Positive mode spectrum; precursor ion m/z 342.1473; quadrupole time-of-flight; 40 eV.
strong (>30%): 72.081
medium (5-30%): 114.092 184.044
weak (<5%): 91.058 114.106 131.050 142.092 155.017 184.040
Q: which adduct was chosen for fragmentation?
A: [M+H]+
Q: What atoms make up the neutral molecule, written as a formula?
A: C15H23N3O4S
Q: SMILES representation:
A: CNS(=O)(=O)c1cccc(CNC(=O)C(NC(C)=O)C(C)C)c1
